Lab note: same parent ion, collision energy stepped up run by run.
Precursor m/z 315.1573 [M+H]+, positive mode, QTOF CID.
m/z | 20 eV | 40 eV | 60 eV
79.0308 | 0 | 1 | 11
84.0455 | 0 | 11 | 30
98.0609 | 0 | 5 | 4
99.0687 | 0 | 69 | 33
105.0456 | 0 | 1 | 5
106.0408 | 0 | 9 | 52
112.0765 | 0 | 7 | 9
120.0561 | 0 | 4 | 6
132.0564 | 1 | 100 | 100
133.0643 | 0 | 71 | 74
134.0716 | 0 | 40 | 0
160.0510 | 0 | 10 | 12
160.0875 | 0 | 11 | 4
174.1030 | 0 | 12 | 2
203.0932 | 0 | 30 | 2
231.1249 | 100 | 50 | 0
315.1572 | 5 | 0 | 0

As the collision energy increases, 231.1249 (C12H15N4O+) gives way to 132.0564 (C7H6N3+) as the dominant ion.
1. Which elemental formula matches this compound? C15H18N6O2
2. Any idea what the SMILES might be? Cc1noc(C2C(C)OCCN2Cc2cn3cccnc3n2)n1
